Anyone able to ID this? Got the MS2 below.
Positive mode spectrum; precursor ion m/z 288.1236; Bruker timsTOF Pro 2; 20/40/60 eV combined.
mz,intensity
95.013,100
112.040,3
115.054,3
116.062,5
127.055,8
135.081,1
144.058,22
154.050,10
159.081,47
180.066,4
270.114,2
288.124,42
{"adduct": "[M+H]+", "formula": "C16H17NO4", "smiles": "COc1cccc(C2CC(O)CN2C(=O)c2ccoc2)c1"}
